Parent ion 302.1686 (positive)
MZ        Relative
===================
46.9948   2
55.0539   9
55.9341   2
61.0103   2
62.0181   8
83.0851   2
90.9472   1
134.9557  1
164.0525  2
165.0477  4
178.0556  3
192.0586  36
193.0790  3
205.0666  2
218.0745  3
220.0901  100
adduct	[M+H]+
formula	C17H23N3S
smiles	CN(c1ncnc2sc3c(c12)CCCC3)C1CCCCC1
name	GNF-Pf-4654
instrument	Orbitrap ID-X
collision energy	NCE 60%
